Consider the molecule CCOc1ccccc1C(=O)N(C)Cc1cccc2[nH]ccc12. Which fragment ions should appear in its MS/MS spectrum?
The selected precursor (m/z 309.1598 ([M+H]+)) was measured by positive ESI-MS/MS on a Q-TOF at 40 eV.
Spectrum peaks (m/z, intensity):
# S [over 30%]
130.0660 [C9H8N+]
# M [5 to 30%]
149.0605 [C9H9O2+],121.0656 [C8H9O+],121.0295 [C7H5O2+]
# W [up to 5%]
103.0550 [C8H7+]
